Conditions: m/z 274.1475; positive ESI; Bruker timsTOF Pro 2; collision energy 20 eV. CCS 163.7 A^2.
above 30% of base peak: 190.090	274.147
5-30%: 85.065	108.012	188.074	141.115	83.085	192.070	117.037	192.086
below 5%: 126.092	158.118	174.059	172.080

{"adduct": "[M+H]+", "formula": "C13H23NO3S", "smiles": "CC1OCCC1S(=O)CC(=O)NC1CCCCC1", "name": "N-cyclohexyl-2-[(2-methyloxolan-3-yl)sulfinyl]acetamide"}
